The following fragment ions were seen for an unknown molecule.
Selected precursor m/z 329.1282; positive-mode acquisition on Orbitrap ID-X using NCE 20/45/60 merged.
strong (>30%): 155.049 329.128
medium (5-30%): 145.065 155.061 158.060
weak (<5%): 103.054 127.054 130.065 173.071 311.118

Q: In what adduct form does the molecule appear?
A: [M+H]+
Q: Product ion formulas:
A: 158.060 C10H8NO+; 155.061 C10H7N2+; 155.049 C11H7O+
Q: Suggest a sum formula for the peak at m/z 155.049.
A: C11H7O+
Q: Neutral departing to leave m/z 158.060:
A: C11H9NO
Q: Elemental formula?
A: C21H16N2O2
Q: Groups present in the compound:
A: amide; benzene ring; pyridine; furan
Q: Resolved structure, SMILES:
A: O=C(NCc1cncc(-c2ccco2)c1)c1cccc2ccccc12
